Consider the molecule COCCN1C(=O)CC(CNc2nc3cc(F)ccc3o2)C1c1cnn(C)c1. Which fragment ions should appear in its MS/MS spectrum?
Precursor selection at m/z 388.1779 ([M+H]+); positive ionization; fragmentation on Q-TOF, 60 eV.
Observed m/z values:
intense: 121.077 133.077 165.047
moderate: 80.050 92.050 94.066 95.061 104.050 106.065 111.024 116.050 118.053 135.093 149.071 154.087 161.072
CCS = 190.2
